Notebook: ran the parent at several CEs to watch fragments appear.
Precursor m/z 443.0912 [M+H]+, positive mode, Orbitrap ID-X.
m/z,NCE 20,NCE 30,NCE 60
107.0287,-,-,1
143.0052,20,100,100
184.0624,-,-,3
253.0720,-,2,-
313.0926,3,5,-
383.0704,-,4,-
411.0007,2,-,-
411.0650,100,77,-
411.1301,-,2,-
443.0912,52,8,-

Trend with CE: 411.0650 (C20H13ClFN4O3+) dominant early, 143.0052 (C7H5ClF+) dominant late.
formula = C21H16ClFN4O4
smiles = COC(=O)c1cccc(-n2ccn3c(=O)n(Cc4c(F)cccc4Cl)nc3c2=O)c1C
